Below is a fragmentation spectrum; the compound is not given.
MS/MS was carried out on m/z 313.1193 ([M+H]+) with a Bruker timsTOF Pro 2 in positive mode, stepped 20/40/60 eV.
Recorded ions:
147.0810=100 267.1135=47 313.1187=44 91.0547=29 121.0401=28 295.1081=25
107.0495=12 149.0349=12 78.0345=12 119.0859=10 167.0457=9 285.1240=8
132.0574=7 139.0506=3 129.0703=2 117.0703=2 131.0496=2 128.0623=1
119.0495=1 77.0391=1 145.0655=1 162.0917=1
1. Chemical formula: C17H16N2O4
2. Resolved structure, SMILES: O1CCCC(NC(=O)c2ccc(C(=O)O)nc2)c2ccccc21
